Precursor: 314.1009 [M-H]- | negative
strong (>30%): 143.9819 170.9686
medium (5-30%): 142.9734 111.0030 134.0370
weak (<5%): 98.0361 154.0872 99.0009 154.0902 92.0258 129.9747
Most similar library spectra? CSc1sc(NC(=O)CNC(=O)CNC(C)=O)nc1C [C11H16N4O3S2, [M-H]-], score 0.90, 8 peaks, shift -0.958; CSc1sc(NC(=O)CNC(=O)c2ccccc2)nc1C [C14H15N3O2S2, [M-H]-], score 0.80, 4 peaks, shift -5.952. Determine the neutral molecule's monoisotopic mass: 315.1075. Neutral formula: C13H21N3O2S2. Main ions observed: 170.9686 C5H3N2OS2-; 143.9819 C4H4N2S2-; 142.9734 C4H3N2S2-. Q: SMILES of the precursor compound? CSc1sc(NC(=O)CNC(=O)CC(C)(C)C)nc1C. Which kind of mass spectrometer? Bruker timsTOF Pro 2. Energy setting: 60 eV. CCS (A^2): 183.1.
